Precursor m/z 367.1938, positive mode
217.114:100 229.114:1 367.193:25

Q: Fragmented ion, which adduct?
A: [M+H]+
Q: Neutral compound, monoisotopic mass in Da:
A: 366.1856
Q: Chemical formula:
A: C21H23FN4O
Q: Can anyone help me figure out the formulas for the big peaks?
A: 217.114 C13H14FN2+
Q: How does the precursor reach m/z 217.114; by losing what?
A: C8H10N2O
Q: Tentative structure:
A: CC1CC(C#N)(C(=O)N2CC(C)(C)C2c2nccn2-c2ccc(F)cc2)C1
Q: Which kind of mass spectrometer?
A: Bruker timsTOF Pro 2
Q: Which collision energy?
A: 20 eV
Q: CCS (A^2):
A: 186.7
